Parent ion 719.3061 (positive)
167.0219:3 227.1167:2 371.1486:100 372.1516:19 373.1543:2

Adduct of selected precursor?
[2M+Na]+
So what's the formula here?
C20H20N4O2
Which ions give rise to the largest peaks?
371.1486 C20H20N4NaO2+
Anyone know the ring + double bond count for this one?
13
Putative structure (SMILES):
O=C(NC(CN1CCCC1=O)c1ccccc1)c1cccc2cn[nH]c12
Molecule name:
N-[2-(2-oxopyrrolidin-1-yl)-1-phenylethyl]-1H-indazole-7-carboxamide
MS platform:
Bruker timsTOF Pro 2
Which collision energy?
60 eV
CCS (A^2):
261.5
